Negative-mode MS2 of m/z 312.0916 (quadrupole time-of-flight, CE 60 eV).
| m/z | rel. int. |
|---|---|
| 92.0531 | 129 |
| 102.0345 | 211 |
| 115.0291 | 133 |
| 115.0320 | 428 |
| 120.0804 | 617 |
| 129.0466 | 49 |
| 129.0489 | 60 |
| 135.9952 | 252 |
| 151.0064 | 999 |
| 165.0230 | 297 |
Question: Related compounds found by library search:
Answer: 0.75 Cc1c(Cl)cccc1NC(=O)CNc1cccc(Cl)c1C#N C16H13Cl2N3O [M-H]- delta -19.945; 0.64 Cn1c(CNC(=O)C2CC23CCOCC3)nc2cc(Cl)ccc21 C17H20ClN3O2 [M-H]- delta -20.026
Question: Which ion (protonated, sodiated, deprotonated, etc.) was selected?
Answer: [M-H]-
Question: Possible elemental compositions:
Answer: C14H17ClFN3O2 (-1.5 ppm), C17H16ClN3O (+2.2 ppm), C12H21F2NO2S2 (+2.2 ppm), C15H15N5OS (-2.7 ppm), C14H16FNO6 (+8.7 ppm); 45 CHNOPSFCl formulas within 10 ppm
Question: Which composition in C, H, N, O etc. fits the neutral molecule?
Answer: C17H16ClN3O
Question: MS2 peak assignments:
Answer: 165.0230 C8H6ClN2-, 151.0064 C7H4ClN2-, 120.0804 C8H10N-
Question: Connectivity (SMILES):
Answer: c1ccc(CC)c(NC(=O)CNc2cccc(Cl)c2C#N)c1
